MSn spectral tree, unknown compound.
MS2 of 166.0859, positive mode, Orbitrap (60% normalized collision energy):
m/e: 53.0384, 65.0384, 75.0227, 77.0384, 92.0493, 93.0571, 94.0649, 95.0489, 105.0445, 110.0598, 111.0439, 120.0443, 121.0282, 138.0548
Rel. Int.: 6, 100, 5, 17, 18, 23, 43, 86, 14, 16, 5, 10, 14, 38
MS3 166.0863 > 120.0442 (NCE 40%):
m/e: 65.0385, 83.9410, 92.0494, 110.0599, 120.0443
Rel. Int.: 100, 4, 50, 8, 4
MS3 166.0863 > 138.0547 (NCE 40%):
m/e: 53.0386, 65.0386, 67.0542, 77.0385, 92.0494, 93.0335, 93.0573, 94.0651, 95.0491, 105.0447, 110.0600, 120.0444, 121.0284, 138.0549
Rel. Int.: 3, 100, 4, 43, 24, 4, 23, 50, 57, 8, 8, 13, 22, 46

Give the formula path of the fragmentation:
C9H12NO2+ -(C2H6O)-> C7H6NO+
C9H12NO2+ -(C2H4)-> C7H8NO2+
ADDUCT: [M+H]+
FORMULA: C9H11NO2
SMILES: CCOC(=O)c1cccc(N)c1
NAME: Ethyl 3-aminobenzoate
